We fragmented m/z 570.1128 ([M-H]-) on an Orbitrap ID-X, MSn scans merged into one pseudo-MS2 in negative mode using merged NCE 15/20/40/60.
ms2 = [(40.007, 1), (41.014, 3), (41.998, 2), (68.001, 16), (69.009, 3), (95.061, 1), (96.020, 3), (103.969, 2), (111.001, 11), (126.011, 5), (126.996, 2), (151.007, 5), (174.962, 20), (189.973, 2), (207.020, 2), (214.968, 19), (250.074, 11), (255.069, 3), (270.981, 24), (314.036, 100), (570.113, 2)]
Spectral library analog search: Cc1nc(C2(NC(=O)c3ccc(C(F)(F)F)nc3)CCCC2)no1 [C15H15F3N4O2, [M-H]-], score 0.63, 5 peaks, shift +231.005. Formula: C27H27Cl2N5O3S. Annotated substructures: amide; sulfonamide; guanidine; benzene ring; aryl chloride. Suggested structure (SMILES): c1cccc(C2CN(C(=NC(C(N)=O)C(C)C)NS(=O)(=O)c3ccc(Cl)cc3)N=C2c2ccc(Cl)cc2)c1.
